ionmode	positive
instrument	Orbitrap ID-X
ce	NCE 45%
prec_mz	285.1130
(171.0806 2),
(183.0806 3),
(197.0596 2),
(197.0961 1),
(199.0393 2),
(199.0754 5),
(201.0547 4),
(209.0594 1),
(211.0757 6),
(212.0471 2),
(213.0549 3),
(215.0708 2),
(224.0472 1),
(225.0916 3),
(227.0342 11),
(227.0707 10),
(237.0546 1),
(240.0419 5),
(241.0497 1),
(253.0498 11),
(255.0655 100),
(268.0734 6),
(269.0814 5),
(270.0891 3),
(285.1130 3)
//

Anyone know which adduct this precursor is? [M+H]+
Monoisotopic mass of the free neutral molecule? 284.1049
Formula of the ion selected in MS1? C17H17O4+
Assigned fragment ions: 269.0814 C16H13O4+, 268.0734 C16H12O4+, 255.0655 C15H11O4+, 227.0707 C14H11O3+, 211.0757 C14H11O2+
What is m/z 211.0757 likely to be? C14H11O2+
Q: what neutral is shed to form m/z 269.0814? CH4
Q: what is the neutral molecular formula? C17H16O4
Ring/double-bond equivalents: 10
Into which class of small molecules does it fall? Furanocoumarins
Which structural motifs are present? methoxy, benzene ring, furan
Compound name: Benahorin
Can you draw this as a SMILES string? c1cc(=O)oc2c(OC)c3occc3c(C(C)(C)C=C)c12
Known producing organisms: Ruta pinnata
